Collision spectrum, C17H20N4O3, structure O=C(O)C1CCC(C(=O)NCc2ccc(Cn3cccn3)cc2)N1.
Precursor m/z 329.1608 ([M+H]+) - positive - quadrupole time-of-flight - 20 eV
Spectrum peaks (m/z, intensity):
114.056	15	C5H8NO2+
120.081	18	C8H10N+
171.092	6	C11H11N2+
188.119	5	C11H14N3+
215.118	23	C13H15N2O+
261.124	100	C14H17N2O3+
283.156	8	C16H19N4O+
329.162	14	C17H21N4O3+
Collision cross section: 167.9
